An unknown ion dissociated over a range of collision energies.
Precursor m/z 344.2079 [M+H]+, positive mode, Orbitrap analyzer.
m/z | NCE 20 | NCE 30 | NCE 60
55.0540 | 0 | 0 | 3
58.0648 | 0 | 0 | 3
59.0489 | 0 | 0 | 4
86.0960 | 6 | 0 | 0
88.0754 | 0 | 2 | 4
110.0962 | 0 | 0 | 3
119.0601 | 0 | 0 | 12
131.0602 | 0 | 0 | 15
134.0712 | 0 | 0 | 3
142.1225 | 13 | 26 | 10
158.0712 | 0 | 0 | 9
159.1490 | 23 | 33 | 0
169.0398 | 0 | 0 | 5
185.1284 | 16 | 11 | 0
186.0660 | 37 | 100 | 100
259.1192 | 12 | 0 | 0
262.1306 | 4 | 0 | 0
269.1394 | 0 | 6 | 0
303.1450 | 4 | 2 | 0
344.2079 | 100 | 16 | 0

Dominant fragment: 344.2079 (C18H26N5O2+) at low energy, 186.0660 (C10H8N3O+) at high energy.
Fragments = 186.0660 C10H8N3O+, 185.1284 C9H17N2O2+, 159.1490 C8H19N2O+, 142.1225 C8H16NO+, 119.0601 C7H7N2+
Formula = C18H25N5O2
Smiles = COCCN1CCC(NC(=O)c2cnn(-c3ccccc3)c2N)CC1
